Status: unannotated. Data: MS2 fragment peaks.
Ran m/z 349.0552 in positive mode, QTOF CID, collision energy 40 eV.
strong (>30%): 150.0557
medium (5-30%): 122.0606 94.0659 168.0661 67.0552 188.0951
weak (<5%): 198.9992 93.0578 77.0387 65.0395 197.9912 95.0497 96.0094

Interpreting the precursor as [M+H]+ gives M = 349.0552 - 1.0073, i.e. 348.0479 Da.
Allowing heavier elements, C16H17BrN2O2 fits at +1.7 ppm (RDBE 9).
MS2 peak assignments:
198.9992 C8H10BrN+, loss of C8H8NO2
188.0951 C11H12N2O+, loss of C5H6BrO
150.0557 C8H8NO2+, loss of C8H10BrN
122.0606 C7H8NO+, loss of C9H10BrNO
94.0659 C6H8N+, loss of C10H10BrNO2
Fragment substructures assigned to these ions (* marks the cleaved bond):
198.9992 *N(C)c1ccc(Br)cc1C
150.0557 *C(=O)c1coc(CC2CC2)n1
122.0606 *c1coc(CC2CC2)n1
Pretty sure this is Cc1cc(Br)ccc1N(C)C(=O)c1coc(CC2CC2)n1 - formula checks out as C16H17BrN2O2.
